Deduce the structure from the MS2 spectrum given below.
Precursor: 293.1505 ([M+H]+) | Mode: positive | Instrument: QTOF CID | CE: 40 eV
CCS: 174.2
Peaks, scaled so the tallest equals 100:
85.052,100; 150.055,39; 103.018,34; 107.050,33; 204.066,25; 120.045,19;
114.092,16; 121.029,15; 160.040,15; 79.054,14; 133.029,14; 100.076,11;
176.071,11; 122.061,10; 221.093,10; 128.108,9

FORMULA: C15H20N2O4
SMILES: CC1CCOCCN1C(=O)COc1ccc(C(N)=O)cc1
